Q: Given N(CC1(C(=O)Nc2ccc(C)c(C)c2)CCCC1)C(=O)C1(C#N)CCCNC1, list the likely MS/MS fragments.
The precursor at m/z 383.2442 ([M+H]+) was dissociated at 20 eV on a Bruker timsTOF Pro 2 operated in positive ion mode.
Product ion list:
30-100%: [383.244 262.156]
5-30%: [234.160 219.114]
0-5%: [247.181]
Collision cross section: 190.1
